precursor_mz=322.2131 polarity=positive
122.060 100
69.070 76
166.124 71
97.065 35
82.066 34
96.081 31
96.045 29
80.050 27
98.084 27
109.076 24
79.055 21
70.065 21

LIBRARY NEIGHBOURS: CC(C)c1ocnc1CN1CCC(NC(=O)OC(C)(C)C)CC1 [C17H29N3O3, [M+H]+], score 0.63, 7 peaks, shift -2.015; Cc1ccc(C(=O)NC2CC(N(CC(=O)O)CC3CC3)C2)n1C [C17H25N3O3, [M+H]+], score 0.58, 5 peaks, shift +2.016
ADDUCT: [M+H]+
CANDIDATE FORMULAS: C10H27N9OS (-0.3 ppm), C17H27N3O3 (+1.8 ppm), C15H29F2N3S (+2.5 ppm), C16H32ClNO3 (-3.9 ppm), C11H28N7O2P (+5.0 ppm); 15 CHNOPSFCl formulas within 10 ppm
FORMULA: C17H27N3O3
SMILES: Cc1cc(CN2CCCN(C(=O)C3(C(C)C)COC3)CC2)no1
INSTRUMENT: Bruker timsTOF Pro 2
COLLISION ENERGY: 60 eV
CCS: 178.3
